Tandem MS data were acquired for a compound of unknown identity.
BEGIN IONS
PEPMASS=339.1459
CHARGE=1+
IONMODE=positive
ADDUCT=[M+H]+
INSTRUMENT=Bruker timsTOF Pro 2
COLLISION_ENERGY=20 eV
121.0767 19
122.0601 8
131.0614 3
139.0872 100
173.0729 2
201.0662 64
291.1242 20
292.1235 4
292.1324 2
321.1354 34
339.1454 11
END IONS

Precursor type [M+H]+; M(neutral) = 339.1459 - 1.0073 = 338.1386 Da.
Even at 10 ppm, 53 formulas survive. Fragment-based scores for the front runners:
C15H19FN4O4 -1.2 ppm, 100%
C18H18N4O3 +2.2 ppm, 100%
C16H23N2O4P -2.7 ppm, 100%
C12H19N8O2P +5.2 ppm, 100%
Tied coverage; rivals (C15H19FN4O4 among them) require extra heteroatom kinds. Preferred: C18H18N4O3, +2.2 ppm, RDBE 12.
Explained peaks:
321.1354 C18H17N4O2+, loss of water (H2O)
291.1242 C17H15N4O+, loss of CH4O2
201.0662 C11H9N2O2+, loss of C7H10N2O
139.0872 C7H11N2O+, loss of C11H8N2O2
121.0767 C7H9N2+, loss of C11H10N2O3
The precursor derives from N-[2-hydroxy-1-(pyridin-2-yl)ethyl]-3-(4-oxo-3,4-dihydroquinazolin-2-yl)propanamide (C18H18N4O3), SMILES O=C(CCc1nc2ccccc2c(=O)[nH]1)NC(CO)c1ccccn1.
